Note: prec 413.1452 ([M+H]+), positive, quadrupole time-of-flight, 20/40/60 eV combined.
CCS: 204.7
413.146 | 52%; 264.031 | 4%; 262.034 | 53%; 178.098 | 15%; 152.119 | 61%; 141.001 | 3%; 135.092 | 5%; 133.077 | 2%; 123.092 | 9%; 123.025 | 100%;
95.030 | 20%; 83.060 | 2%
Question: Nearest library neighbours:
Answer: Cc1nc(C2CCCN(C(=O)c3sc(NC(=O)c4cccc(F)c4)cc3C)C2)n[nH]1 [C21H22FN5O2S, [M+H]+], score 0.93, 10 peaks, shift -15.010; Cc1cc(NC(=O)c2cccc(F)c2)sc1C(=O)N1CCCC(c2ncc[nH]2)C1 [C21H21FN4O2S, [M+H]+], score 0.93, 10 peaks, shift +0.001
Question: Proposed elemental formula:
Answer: C21H21FN4O2S
Question: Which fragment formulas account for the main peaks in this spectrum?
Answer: 262.034 C13H9FNO2S+; 135.092 C8H11N2+; 123.092 C7H11N2+; 123.025 C7H4FO+; 95.030 C6H4F+
Question: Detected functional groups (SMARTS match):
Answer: amide; benzene ring; pyrrolidine; thiophene; imidazole; aryl fluoride
Question: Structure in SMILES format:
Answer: Cc1cc(NC(=O)c2cccc(F)c2)sc1C(=O)N1CCC(c2nccn2C)C1
Question: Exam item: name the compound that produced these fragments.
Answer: 3-fluoro-N-{4-methyl-5-[3-(1-methyl-1H-imidazol-2-yl)pyrrolidine-1-carbonyl]thiophen-2-yl}benzamide
